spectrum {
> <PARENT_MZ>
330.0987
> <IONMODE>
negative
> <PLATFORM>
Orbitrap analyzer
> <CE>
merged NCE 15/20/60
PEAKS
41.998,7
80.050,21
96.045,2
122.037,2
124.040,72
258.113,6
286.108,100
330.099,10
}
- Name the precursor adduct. [M-H]-
- Exact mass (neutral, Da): 331.1056
- State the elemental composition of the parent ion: C17H16NO6-
- Fragment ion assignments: 286.108 C16H16NO4-; 258.113 C15H16NO3-; 124.040 C6H6NO2-; 80.050 C5H6N-; 41.998 CNO-
- Give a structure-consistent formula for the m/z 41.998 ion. CNO-
- From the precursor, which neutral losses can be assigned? CO2 (carbon dioxide) to 286.108
- Diagnostic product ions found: 41.998 = cyanate
- Composition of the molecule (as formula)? C17H17NO6
- Degrees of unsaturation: 10
- Substructures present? carboxylic acid; amide; methoxy; benzene ring; furan
- SMILES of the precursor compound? COc1cccc2c1OCC(NC(=O)c1cc(C)c(C(=O)O)o1)C2
